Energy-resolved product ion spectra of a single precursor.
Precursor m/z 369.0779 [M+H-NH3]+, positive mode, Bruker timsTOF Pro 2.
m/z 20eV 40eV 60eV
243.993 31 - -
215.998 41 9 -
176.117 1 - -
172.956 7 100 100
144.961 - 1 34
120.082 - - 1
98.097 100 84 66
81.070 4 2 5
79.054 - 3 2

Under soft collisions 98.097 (C6H12N+) leads; under hard collisions 172.956 (C7H3Cl2O+) leads.
Fragments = 243.993 C10H8Cl2NO2+, 215.998 C9H8Cl2NO+, 172.956 C7H3Cl2O+, 144.961 C6H3Cl2+, 98.097 C6H12N+
Formula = C17H21Cl2N3O3
Smiles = CC(NC(=O)c1cccc(Cl)c1Cl)C(=O)NC1(C(N)=O)CCCCC1
Name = 1-{2-[(2,3-dichlorophenyl)formamido]propanamido}cyclohexane-1-carboxamide
